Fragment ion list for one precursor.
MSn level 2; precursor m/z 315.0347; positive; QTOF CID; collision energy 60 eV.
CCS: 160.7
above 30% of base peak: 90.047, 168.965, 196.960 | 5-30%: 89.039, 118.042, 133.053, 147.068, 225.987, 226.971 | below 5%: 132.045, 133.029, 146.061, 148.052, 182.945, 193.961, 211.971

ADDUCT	[M+H]+
PRECURSOR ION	C12H16BrN2O3+
FORMULA	C12H15BrN2O3
RDBE	6
SMILES	COC(=O)c1ccc(Br)cc1CN(C)CC(N)=O
